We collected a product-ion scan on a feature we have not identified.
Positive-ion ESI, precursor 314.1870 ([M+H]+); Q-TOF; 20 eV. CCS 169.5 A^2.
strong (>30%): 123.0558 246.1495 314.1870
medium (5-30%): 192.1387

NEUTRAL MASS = 313.1790
PRECURSOR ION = C18H24N3O2+
FRAGMENTS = 246.1495 C15H20NO2+; 192.1387 C12H18NO+; 123.0558 C6H7N2O+
FORMULA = C18H23N3O2
RDBE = 9
GROUPS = amide; methoxy; benzene ring; pyrazole
SMILES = c12cc(OC)ccc1CCN(C(=O)CCn1cccn1)CC2C
NAME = 1-(8-methoxy-1-methyl-2,3,4,5-tetrahydro-1H-3-benzazepin-3-yl)-3-(1H-pyrazol-1-yl)propan-1-one
